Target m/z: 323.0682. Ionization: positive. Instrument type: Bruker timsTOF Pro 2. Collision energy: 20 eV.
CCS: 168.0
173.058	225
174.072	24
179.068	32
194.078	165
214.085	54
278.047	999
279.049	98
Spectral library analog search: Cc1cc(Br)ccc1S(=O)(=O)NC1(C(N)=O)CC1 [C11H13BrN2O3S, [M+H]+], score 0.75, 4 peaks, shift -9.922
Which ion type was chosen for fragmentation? [M+H]+
Candidate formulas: C15H7FN6O2 (-1.6 ppm), C12H13F3N2O3S (+3.2 ppm), C16H11N4O2P (-3.2 ppm), C12H16F2N2O2S2 (-3.7 ppm), C9H14N4O7S (+8.1 ppm); 95 CHNOPSFCl formulas within 10 ppm
Formula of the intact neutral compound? C12H13F3N2O3S
Peak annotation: 278.047 C11H11F3NO2S+
Enter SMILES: Cc1cc(C(F)(F)F)ccc1S(=O)(=O)NC1(C(N)=O)CC1
Common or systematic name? 1-[2-methyl-4-(trifluoromethyl)benzenesulfonamido]cyclopropane-1-carboxamide
